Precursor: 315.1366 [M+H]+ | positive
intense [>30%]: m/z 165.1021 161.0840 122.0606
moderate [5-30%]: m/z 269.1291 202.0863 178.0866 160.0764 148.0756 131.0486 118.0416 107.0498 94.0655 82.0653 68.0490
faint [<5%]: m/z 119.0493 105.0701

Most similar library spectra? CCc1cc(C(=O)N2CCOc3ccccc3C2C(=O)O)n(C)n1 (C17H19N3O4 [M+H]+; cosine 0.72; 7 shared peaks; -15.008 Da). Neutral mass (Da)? 314.1267. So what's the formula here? C17H18N2O4. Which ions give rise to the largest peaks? 165.1021 C9H13N2O+, 161.0840 C10H11NO+, 122.0606 C7H8NO+. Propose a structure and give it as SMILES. O=C(O)C1c2ccccc2OCCN1Cc1cc(C2CC2)no1. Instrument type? Bruker timsTOF Pro 2. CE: 40 eV. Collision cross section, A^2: 172.7.
